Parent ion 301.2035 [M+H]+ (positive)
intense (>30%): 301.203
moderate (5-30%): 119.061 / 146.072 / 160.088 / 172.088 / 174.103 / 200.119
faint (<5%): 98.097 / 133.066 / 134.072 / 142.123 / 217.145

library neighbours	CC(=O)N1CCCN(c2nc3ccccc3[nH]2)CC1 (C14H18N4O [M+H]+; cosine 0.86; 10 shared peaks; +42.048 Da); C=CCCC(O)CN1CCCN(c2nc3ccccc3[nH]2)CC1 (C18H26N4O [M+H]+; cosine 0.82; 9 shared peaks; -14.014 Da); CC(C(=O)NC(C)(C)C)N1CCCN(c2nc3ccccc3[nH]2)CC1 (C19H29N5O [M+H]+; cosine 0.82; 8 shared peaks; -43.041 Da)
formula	C17H24N4O
rdbe	8
smiles	c1ccc2[nH]c(N3CCCN(C4CCOCC4)CC3)nc2c1
instrument	Bruker timsTOF Pro 2
collision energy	20/40/60 eV combined
ccs	172.3
